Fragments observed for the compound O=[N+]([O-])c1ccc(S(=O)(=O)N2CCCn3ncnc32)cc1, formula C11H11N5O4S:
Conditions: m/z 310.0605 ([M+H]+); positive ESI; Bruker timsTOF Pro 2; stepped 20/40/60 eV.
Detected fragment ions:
82.040; 6.8
96.056; 9.4
97.064; 10.0
109.051; 11.6
123.067; 100.0
124.074; 69.7
310.061; 97.5
